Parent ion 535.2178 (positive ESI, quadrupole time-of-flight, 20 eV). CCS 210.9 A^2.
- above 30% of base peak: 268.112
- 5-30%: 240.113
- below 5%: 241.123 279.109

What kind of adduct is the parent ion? [2M+H]+
Write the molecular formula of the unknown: C12H17N3O2S
